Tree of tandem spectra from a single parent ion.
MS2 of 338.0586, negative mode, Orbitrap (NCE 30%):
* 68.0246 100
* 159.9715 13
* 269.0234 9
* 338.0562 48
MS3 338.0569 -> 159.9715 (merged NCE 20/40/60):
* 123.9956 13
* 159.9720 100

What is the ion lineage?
C14H14Cl2N5O- -(C8H10N4O)-> C6H4Cl2N-
Which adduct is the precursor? [M-H]-. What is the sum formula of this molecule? C14H15Cl2N5O. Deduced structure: O=C(CN1CCC(n2ccnn2)C1)Nc1ccc(Cl)cc1Cl.
